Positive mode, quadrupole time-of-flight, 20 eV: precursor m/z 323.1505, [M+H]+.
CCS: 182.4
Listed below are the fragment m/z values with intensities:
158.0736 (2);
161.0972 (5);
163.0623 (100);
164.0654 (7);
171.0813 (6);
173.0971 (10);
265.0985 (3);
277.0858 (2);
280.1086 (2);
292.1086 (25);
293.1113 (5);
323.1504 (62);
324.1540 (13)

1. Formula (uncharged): C18H18N4O2
2. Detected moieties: methoxy, aniline nitrogen, benzene ring, pyrimidine
3. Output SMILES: COc1cccc(C2=CCN(c3ncnc4onc(C)c34)CC2)c1
